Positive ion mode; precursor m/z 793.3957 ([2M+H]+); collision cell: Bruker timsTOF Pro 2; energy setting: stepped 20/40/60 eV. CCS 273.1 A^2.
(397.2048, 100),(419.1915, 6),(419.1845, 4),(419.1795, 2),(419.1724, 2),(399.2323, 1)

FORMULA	C22H25FN4O2
